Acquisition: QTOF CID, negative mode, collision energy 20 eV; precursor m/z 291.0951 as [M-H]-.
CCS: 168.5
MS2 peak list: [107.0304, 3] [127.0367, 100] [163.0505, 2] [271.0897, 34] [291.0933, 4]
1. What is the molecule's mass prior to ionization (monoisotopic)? 292.1023
2. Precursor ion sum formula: C15H13F2N2O2-
3. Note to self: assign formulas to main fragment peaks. 271.0897 C15H12FN2O2-; 127.0367 C7H5F2-; 107.0304 C7H4F-
4. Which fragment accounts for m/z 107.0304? C7H4F-
5. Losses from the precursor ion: FH (hydrogen fluoride) to 271.0897
6. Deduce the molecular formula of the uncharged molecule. C15H14F2N2O2
7. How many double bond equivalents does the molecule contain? 9
8. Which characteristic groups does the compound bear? amide, benzene ring, pyridine, aryl fluoride
9. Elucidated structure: Cc1cc(=O)n(C)cc1NC(=O)Cc1cc(F)ccc1F
